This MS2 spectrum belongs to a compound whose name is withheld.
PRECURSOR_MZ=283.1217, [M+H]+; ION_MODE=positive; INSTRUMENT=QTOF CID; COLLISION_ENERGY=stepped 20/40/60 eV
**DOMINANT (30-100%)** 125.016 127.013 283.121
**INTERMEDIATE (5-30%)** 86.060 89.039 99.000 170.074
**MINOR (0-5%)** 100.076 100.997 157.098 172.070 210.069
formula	C14H19ClN2O2
smiles	CCN(Cc1ccccc1Cl)C(=O)C1CNCCO1
